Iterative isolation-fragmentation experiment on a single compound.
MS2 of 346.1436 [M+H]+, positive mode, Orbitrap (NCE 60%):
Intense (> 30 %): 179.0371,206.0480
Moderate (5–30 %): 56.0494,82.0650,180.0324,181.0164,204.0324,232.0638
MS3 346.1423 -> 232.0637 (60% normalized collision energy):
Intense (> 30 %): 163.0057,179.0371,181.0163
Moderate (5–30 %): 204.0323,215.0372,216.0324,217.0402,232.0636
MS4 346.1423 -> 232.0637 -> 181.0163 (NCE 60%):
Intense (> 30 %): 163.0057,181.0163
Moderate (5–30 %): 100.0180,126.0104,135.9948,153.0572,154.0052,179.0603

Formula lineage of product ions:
C17H21ClN5O+ -(C5H10N2O)-> C12H11ClN3+
Suggest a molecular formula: C17H20ClN5O
Can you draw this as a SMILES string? O=C(CN1CCN(c2ccc3cc(Cl)cnc3n2)CC1)NC1CC1
